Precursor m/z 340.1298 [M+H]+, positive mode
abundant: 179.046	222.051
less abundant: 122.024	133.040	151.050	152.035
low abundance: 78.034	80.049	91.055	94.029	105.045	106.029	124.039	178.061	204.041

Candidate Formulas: C18H17N3O4 (+1.8 ppm), C14H24F2NO2PS (-2.4 ppm), C19H18FN3S (+5.8 ppm), C11H19F6N3S (+6.3 ppm); 60 CHNOPSFCl formulas within 10 ppm
Formula: C18H17N3O4
Smiles: CCC(OC(=O)c1cnc2c(c1)c(=O)[nH]c(=O)n2C)c1ccccc1
Instrument: Bruker timsTOF Pro 2
Collision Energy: stepped 20/40/60 eV
Ccs: 187.6
